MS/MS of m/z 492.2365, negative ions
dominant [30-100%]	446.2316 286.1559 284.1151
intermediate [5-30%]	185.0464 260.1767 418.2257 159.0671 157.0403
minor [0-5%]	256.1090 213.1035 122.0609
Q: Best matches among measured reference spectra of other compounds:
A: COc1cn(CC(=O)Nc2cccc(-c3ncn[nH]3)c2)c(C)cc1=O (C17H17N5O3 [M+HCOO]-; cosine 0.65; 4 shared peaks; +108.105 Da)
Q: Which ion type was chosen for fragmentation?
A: [M+HCOO]-
Q: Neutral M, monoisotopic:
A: 447.2383
Q: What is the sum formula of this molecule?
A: C24H29N7O2
Q: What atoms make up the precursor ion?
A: C25H30N7O4-
Q: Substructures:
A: amide; aniline nitrogen; benzene ring; pyrrolidine
Q: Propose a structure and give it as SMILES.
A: CCCC(NC(=O)Cc1ccc(-n2cnnn2)cc1)C(=O)Nc1cccc(N2CCCC2)c1
Q: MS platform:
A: Orbitrap ID-X
Q: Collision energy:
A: NCE 20%
